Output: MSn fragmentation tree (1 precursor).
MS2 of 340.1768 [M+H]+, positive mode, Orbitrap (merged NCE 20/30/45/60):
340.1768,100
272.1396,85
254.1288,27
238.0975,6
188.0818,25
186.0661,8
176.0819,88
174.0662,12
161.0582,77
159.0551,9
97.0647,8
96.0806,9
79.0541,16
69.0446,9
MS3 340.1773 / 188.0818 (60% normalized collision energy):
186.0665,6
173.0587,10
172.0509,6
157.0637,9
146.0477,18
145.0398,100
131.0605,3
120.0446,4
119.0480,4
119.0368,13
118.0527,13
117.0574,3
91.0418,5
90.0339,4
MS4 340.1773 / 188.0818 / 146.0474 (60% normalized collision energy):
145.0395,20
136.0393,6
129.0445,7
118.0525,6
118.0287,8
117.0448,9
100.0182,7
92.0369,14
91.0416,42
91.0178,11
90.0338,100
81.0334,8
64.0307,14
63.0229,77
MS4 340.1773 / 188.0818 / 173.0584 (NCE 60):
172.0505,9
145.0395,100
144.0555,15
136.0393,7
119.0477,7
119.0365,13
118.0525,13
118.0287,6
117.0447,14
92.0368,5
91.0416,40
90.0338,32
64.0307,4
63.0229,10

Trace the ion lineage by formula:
C18H22N5O2+, minus C8H12N2O gives C10H10N3O+, minus C2H4N gives C8H6N2O+
C18H22N5O2+, minus C8H12N2O gives C10H10N3O+, minus CH3 gives C9H7N3O+
Formula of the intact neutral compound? C18H21N5O2. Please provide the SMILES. COc1cccc2c(NC3CC(Cn4ccnc4)CC3O)ncnc12.
